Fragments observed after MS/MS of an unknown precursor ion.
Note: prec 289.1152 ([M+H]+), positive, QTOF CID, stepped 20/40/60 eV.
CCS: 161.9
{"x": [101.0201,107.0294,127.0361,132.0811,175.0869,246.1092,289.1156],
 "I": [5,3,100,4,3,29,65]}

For [M+H]+ the neutral molecule weighs 289.1152 - 1.0073 = 288.1079.
Considering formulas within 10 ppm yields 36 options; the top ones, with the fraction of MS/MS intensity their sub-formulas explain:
C11H12N8O2 -1.4 ppm, 94%
C16H14F2N2O +1.7 ppm, 100%
C13H15F3N2O2 -2.2 ppm, 100%
C10H16N4O6 +3.3 ppm, 92%
No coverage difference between C16H14F2N2O and C13H15F3N2O2 was observed; formula = C16H14F2N2O (+1.7 ppm, RDBE 10).
Reading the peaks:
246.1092 C15H14F2N+, loss of isocyanic acid (CHNO)
175.0869 C10H11N2O+, loss of C6H4F2
132.0811 C9H10N+, loss of C7H5F2NO
127.0361 C7H5F2+, loss of C9H10N2O
107.0294 C7H4F+, loss of C9H11FN2O
Annotated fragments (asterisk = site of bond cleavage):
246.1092 *CCc1ccc(NCc2c(F)cccc2F)cc1*
175.0869 *CNc1ccc2c(c1)C(=O)NCC2
127.0361 *Cc1c(F)cccc1F
Verdict: O=C1NCCc2ccc(NCc3c(F)cccc3F)cc21 (formula C16H14F2N2O).
